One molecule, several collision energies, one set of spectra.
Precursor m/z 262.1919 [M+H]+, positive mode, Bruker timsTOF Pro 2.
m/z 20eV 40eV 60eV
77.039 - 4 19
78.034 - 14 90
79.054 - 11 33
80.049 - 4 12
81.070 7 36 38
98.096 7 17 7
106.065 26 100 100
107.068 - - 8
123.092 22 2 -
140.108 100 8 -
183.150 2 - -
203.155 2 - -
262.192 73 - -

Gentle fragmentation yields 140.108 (C8H14NO+) as the main ion, while stronger fragmentation makes 106.065 (C7H8N+) the main ion.
Fragments	140.108 C8H14NO+; 123.092 C7H11N2+; 106.065 C7H8N+; 98.096 C6H12N+; 81.070 C6H9+; 80.049 C5H6N+; 79.054 C6H7+; 78.034 C5H4N+
Formula	C15H23N3O
Smiles	CC(=O)NC1CCC(NC(C)c2ccccn2)CC1
